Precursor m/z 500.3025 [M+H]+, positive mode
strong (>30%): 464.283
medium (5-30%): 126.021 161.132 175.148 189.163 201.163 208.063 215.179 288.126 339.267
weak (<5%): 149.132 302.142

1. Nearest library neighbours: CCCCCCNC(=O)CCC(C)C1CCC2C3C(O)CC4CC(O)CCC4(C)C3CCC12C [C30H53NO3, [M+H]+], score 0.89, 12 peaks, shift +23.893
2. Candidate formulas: C19H42FN7O5S (0.0 ppm), C23H42F4N3O2P (+0.3 ppm), C25H40F3N5S (-0.9 ppm), C26H45NO6S (-3.1 ppm), C22H41F4N5OS (-3.1 ppm); 52 CHNOPSFCl formulas within 5 ppm
3. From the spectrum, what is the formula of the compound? C26H45NO6S
4. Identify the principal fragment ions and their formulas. 464.283 C26H42NO4S+; 339.267 C24H35O+; 288.126 C13H22NO4S+; 215.179 C16H23+; 208.063 C7H14NO4S+; 201.163 C15H21+; 175.148 C13H19+; 126.021 C2H8NO3S+
5. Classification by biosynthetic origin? Terpenoids > Steroids > Cholane steroids
6. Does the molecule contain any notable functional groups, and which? amide; alcohol; sulfonic acid; steroid-type tetracycle
7. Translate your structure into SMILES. CC(CCC(=O)NCCS(=O)(=O)O)C1CCC2C3C(O)CC4CC(O)CCC4(C)C3CCC12C
8. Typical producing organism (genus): Homo
9. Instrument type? Orbitrap ID-X
10. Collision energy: NCE 20
